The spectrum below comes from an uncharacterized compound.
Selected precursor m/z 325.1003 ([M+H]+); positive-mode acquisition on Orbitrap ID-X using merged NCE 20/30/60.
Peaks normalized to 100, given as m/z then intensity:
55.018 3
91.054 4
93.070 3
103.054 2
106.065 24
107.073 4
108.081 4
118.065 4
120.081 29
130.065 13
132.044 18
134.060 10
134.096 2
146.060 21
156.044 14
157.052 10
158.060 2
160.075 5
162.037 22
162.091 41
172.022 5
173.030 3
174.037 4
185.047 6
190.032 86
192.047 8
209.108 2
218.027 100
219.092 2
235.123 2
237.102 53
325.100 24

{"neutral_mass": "324.0932", "precursor_ion": "C18H17N2O2S+", "fragments": "237.102 C15H13N2O+; 218.027 C11H8NO2S+; 190.032 C10H8NOS+", "formula": "C18H16N2O2S", "rdbe": "12", "groups": "lactam, thioether, benzene ring", "smiles": "Cc1ccc(N2C(=O)CCSC23C(=O)Nc2ccccc23)cc1"}
